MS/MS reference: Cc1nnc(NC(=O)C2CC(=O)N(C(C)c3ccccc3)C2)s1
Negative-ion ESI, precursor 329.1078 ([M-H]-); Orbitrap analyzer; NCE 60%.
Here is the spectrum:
# High, > 30 %
256.1092
# Mid, 5–30 %
41.0140; 41.9980 [CNO-]; 114.0128 [C3H4N3S-]; 122.0118; 202.0871 [C12H12NO2-]
# Low, ≤ 5 %
57.9751; 123.0197 [C5H3N2O2-]
